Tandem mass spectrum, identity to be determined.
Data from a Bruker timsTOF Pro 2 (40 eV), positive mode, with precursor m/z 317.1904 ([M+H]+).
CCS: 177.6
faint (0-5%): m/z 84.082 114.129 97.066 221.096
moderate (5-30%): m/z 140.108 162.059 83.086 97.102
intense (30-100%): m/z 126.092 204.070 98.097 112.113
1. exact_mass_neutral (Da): 316.1821
2. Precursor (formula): C15H29N2O3S+
3. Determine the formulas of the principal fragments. 204.070 C8H14NO3S+, 126.092 C7H12NO+, 98.097 C6H12N+
4. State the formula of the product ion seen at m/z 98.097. C6H12N+
5. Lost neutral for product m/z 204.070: C7H15N
6. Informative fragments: 84.082 = tetrahydropyridinium (piperidine type)
7. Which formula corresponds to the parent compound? C15H28N2O3S
8. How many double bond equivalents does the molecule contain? 3
9. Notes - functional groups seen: amide, sulfonamide, piperidine
10. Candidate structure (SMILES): CC1CCC(NS(=O)(=O)CC(=O)N2CCC(C)CC2)CC1
